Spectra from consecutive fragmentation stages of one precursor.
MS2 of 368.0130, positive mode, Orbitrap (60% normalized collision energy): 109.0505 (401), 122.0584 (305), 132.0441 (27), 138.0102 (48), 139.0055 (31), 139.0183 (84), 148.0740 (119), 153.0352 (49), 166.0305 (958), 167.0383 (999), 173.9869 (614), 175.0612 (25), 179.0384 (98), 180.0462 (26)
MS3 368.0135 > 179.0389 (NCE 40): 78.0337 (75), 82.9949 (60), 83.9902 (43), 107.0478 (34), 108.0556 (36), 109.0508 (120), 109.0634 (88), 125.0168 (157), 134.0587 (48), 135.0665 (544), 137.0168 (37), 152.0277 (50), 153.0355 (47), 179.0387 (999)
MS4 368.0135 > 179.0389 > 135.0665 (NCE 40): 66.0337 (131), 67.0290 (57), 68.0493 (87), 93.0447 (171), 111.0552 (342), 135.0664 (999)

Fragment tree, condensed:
C14H12Cl2N5OS+ -(C7H5Cl2NO)-> C7H7N4S+ -(CS)-> C6H7N4+
Adduct	[M+H]+
Formula	C14H11Cl2N5OS
Smiles	Cc1cc(SCC(=O)Nc2c(Cl)cccc2Cl)n2cnnc2n1
